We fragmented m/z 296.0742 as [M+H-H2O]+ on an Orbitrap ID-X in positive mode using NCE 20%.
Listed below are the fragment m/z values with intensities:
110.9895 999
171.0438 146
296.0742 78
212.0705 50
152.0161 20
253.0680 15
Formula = C17H15NO3S
Smiles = O=C(NCC(O)c1ccc(-c2ccco2)cc1)c1cccs1
